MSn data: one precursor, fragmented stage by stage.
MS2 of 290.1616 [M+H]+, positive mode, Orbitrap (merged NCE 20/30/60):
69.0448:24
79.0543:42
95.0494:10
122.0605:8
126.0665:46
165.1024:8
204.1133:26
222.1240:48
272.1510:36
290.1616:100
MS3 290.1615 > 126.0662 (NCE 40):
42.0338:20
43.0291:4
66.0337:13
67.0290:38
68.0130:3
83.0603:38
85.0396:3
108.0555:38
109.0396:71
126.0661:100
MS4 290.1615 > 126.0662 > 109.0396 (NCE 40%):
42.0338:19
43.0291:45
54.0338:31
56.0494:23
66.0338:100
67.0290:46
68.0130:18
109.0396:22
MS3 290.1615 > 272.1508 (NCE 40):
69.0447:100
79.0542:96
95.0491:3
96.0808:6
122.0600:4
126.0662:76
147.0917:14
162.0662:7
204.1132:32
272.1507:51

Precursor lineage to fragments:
C14H20N5O2+ -(C9H12N2O)-> C5H8N3O+ -(H3N)-> C5H5N2O+
C14H20N5O2+ -(H2O)-> C14H18N5O+
Give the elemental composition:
C14H19N5O2
Putative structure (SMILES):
c1c(C)nc(NC2CC(Cn3cccn3)CC2O)[nH]c1=O
